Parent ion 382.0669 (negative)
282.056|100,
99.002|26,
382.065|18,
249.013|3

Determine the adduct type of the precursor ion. [M-H]-. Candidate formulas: C19H14FN3O3S (+0.5 ppm), C14H17F4N3OS2 (-1.9 ppm), C12H18ClN3O9 (+2.7 ppm); 84 CHNOPSFCl formulas within 5 ppm. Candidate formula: C19H14FN3O3S. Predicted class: Organoheterocyclic compounds > Isoindoles and derivatives > Isoindolines. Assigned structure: O=C(Nc1nccs1)C(c1cc(F)ccc1O)N1Cc2ccccc2C1=O. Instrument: Orbitrap ID-X. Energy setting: 15% (normalized).
